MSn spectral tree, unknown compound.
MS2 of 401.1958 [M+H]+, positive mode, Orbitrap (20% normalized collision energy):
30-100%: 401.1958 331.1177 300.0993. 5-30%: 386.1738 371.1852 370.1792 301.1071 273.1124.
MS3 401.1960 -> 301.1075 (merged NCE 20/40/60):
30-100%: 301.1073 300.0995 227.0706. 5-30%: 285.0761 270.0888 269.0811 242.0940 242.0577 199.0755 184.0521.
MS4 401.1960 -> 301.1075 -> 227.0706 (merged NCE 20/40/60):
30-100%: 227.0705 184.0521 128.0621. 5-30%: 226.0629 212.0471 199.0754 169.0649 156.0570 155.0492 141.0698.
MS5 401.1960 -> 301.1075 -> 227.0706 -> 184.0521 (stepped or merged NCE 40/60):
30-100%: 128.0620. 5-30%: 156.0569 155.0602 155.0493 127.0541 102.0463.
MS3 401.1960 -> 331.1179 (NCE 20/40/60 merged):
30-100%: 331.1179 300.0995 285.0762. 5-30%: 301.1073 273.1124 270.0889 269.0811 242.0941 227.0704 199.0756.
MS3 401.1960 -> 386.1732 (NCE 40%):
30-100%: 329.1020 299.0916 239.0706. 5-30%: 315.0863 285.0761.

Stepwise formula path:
C23H29O6+ -(C6H12O)-> C17H17O5+
C23H29O6+ -(C5H10)-> C18H19O6+
C23H29O6+ -(CH3)-> C22H26O6+
{"formula": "C23H28O6", "class": "Phenylpropanoids and polyketides > Tannins > Hydrolyzable tannins", "np_class": "Shikimates and Phenylpropanoids; Lignans; Dibenzocyclooctadienes lignans", "smiles": "O(C)c1c(OC)c(OC)cc2c1-c1c(cc3c(c1OC)OCO3)CC(C)C(C)C2"}
